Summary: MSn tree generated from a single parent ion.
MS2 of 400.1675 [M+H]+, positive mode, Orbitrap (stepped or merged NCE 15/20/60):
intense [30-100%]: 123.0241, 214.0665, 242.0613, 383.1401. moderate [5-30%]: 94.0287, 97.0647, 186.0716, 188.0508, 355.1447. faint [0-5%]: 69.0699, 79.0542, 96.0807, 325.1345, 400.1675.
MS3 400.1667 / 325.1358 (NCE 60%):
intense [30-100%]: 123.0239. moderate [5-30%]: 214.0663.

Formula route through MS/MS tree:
C21H23FN3O4+, minus C2H5NO2 gives C19H18FN2O2+
- Elemental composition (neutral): C21H22FN3O4
- Molecular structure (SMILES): NC(=O)C1(CNC(=O)c2cccc(NC(=O)c3ccc(F)cc3)c2)CCOCC1
